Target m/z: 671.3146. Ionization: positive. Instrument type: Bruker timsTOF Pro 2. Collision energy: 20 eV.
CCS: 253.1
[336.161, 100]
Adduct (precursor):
[2M+H]+
Which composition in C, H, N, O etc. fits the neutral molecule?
C18H22FNO4
